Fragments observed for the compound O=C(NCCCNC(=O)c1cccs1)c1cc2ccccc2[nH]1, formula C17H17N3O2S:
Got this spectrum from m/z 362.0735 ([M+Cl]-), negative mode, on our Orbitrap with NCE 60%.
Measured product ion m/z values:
'41.998': 999;
'82.995': 648;
'116.050': 240;
'159.056': 22;
'171.056': 25;
'199.087': 231;
'242.093': 76
